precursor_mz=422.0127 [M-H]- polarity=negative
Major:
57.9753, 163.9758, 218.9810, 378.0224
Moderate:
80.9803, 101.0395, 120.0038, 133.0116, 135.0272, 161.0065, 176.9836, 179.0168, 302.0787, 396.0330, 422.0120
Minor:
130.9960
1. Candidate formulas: C14H13ClF2N3O6P (+0.3 ppm), C13H14FN3O8S2 (-1.6 ppm), C14H5ClF3N9O2 (-1.7 ppm), C19H12F3NO3S2 (-2.6 ppm), C15H14ClF3N3O2PS (+3.5 ppm); 140 CHNOPSFCl formulas within 5 ppm
2. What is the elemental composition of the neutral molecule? C19H12F3NO3S2
3. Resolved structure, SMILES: O=C(O)c1ccc(C=C2SC(=S)N(Cc3cccc(C(F)(F)F)c3)C2=O)cc1
4. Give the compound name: CY-09
5. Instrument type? Orbitrap ID-X, MSn scans merged into one pseudo-MS2
6. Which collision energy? stepped or merged NCE 20/30/40/60
